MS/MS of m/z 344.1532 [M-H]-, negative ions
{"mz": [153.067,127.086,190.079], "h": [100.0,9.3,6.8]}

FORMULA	C17H20FN5O2
PRECURSOR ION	C17H19FN5O2-
NAME	N-(cyclopropylmethyl)-2-({[1-(3-fluorophenyl)-5-methyl-1H-pyrazol-3-yl]carbamoyl}amino)acetamide
SMILES	Cc1cc(NC(=O)NCC(=O)NCC2CC2)nn1-c1cccc(F)c1
INSTRUMENT	Bruker timsTOF Pro 2
COLLISION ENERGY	40 eV
CCS	186.8
